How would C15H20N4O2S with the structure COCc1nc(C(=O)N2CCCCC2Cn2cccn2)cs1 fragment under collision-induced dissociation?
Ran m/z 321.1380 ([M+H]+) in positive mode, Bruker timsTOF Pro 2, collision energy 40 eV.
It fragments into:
strong (>30%): 156.012 [C6H6NO2S+] 253.101 [C12H17N2O2S+]
medium (5-30%): 158.009 222.083 [C11H14N2OS+] 255.098
weak (<5%): 221.075 [C11H13N2OS+]
